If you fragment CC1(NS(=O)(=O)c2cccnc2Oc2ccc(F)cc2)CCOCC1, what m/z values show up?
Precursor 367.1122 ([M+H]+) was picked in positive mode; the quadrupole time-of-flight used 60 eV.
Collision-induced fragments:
83.029  2, 95.030  2,
98.005  8, 133.045  100,
140.050  20, 158.041  5,
159.049  7, 160.056  42,
176.050  3, 187.043  3,
188.051  69, 252.012  3
Ion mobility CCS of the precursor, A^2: 184.7
